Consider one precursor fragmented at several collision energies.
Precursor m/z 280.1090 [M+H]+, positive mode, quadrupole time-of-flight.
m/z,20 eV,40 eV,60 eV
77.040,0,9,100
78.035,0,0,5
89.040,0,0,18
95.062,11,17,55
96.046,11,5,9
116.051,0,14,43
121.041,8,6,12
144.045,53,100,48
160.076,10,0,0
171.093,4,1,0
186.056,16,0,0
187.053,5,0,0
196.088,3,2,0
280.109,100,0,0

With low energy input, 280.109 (C16H14N3O2+) is the prominent product ion; with high energy input, 77.040 (C6H5+) is.
1. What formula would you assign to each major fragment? 186.056 C11H8NO2+; 160.076 C10H10NO+; 144.045 C9H6NO+; 121.041 C6H5N2O+; 116.051 C8H6N+; 95.062 C5H7N2+; 77.040 C6H5+
2. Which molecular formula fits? C16H13N3O2
3. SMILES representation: Cc1onc(-c2ccccc2)c1C(=O)Nc1ccncc1
